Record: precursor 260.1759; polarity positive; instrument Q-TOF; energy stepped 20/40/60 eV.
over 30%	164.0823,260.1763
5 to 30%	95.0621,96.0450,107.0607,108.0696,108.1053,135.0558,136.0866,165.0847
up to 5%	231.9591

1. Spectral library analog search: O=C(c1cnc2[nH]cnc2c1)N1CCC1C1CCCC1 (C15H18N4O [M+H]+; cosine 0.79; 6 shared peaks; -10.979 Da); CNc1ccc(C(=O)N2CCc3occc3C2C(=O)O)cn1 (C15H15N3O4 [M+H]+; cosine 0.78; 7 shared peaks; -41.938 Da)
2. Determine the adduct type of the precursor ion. [M+H-H2O]+
3. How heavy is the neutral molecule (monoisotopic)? 277.1790
4. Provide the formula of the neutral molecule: C15H23N3O2
5. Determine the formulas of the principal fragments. 164.0823 C8H10N3O+, 135.0558 C7H7N2O+, 108.0696 C6H8N2+, 107.0607 C6H7N2+, 96.0450 C5H6NO+
6. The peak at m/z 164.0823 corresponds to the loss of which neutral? C7H12
7. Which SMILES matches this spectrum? COC1CC(CN2CCCC2)N(C(=O)c2ccc[nH]2)C1
8. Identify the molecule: 2-[(2S,4S)-4-methoxy-2-[(pyrrolidin-1-yl)methyl]pyrrolidine-1-carbonyl]-1H-pyrrole
